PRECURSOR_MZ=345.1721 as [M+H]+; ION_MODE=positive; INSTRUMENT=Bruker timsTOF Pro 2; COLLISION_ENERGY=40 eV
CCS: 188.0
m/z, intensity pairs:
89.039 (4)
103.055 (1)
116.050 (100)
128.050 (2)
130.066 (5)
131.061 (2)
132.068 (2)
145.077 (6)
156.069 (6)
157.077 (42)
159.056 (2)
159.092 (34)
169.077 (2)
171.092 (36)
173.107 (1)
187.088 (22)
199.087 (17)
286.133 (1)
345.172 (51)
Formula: C21H20N4O
Groups: amide; nitrile; benzene ring; imidazole
Smiles: CN(Cc1ccc(C#N)cc1)C(=O)Cn1c(C2CC2)nc2ccccc21
Name: N-[(4-cyanophenyl)methyl]-2-(2-cyclopropyl-1H-1,3-benzodiazol-1-yl)-N-methylacetamide
